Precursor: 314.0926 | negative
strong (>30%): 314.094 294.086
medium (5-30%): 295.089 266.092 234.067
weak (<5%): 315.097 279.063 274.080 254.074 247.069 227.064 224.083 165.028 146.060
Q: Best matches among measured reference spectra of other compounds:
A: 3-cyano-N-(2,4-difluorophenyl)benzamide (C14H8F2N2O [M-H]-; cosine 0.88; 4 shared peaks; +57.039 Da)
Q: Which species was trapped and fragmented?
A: [M-H]-
Q: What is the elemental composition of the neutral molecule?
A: C14H13F4N3O
Q: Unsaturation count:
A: 8
Q: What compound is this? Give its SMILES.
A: Cn1ncc(NC(=O)CCc2ccccc2F)c1C(F)(F)F
Q: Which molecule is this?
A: 3-(2-fluorophenyl)-N-[1-methyl-5-(trifluoromethyl)-1H-pyrazol-4-yl]propanamide
Q: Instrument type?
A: Bruker timsTOF Pro 2
Q: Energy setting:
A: 20 eV
Q: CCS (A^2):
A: 167.0
